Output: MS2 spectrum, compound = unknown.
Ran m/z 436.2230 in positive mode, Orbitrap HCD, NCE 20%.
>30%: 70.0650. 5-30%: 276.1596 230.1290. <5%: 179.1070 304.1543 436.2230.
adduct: [M+H]+
formula: C25H29N3O4
smiles: CCOc1ccc(CC(=O)N2CCCC2c2nc(-c3ccccc3C)no2)cc1OCC
name: 2-(3,4-DIETHOXYPHENYL)-1-{2-[3-(2-METHYLPHENYL)-1,2,4-OXADIAZOL-5-YL]PYRROLIDIN-1-YL}ETHAN-1-ONE
